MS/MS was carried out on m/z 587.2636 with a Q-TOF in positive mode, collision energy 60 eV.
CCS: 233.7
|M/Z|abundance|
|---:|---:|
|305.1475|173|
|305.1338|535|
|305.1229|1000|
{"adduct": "[2M+Na]+", "neutral_mass": "282.1380", "formula": "C14H19FN2O3", "precursor_ion": "C28H38F2N4NaO6+", "rdbe": "6"}
